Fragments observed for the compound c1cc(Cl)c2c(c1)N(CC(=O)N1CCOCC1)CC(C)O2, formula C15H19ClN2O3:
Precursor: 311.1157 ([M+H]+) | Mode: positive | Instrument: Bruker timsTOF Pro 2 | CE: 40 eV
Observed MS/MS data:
126.995 2
154.006 19
160.076 6
161.084 4
168.021 20
181.029 5
183.045 3
196.053 100
CCS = 173.9
